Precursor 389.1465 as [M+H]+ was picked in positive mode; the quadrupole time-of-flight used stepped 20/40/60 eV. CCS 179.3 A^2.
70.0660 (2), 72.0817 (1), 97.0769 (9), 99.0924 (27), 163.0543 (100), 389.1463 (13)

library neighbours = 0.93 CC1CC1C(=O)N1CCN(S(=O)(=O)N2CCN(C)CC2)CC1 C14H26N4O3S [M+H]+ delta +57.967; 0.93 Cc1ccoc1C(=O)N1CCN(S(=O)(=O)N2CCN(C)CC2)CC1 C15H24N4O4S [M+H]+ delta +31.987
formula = C16H22F2N4O3S
rdbe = 7
smiles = CN1CCN(S(=O)(=O)N2CCN(C(=O)c3cc(F)ccc3F)CC2)CC1
